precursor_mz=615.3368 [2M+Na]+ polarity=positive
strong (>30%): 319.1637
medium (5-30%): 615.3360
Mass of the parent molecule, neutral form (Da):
296.1736
Molecular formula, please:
C15H24N2O4
MS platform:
Bruker timsTOF Pro 2
CE:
20 eV
Collision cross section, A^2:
232.0
